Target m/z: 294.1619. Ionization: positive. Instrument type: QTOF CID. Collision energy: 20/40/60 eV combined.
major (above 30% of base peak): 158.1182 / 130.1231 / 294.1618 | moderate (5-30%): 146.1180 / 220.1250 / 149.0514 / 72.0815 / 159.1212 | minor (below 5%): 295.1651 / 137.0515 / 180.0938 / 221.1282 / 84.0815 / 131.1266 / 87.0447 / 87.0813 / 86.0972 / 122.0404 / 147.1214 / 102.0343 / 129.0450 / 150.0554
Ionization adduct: [M+H]+. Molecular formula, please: C15H20FN3O2. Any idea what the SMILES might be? CCOC(=O)C(C)(C)N(C)Cc1nc2c(F)cccc2[nH]1.
